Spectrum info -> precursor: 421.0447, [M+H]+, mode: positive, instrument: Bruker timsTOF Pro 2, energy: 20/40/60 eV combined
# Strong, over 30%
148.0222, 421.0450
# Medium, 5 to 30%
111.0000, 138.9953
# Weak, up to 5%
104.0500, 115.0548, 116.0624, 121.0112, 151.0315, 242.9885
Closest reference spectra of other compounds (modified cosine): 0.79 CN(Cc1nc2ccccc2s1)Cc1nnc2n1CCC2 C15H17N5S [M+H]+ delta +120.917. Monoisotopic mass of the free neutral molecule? 420.0369. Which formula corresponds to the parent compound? C19H17ClN2O3S2. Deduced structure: CN(Cc1nc2ccccc2s1)C(=O)C1(S(=O)(=O)c2ccc(Cl)cc2)CC1.
